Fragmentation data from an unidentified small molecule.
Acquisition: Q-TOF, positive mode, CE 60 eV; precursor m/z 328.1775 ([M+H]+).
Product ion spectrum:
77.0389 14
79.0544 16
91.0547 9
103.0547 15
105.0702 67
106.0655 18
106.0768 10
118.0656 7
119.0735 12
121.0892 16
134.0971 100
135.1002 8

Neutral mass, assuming [M+H]+: 328.1775 - 1.0073 = 327.1702 Da.
Of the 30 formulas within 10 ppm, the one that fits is C17H21N5O2 (+2.1 ppm, RDBE 10).
How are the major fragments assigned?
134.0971 C9H12N+, loss of C8H10N4O2
121.0892 C8H11N+, loss of C9H11N4O2
106.0655 C7H8N+, loss of C10H14N4O2
105.0702 C8H9+, loss of C9H13N5O2
103.0547 C8H7+, loss of C9H15N5O2
Likely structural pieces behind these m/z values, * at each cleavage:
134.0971 *CN(*)c1cccc(C)c1C
121.0892 *N(*)c1cccc(C)c1C
105.0702 *c1cccc(C)c1C
103.0547 *c1cccc(C)c1C
Confirmed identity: N-(1,5-dimethyl-1H-1,2,3-triazol-4-yl)-1-(2,3-dimethylphenyl)-5-oxopyrrolidine-3-carboxamide, C17H21N5O2, N1(c2cccc(C)c2C)CC(C(=O)Nc2nnn(C)c2C)CC1=O
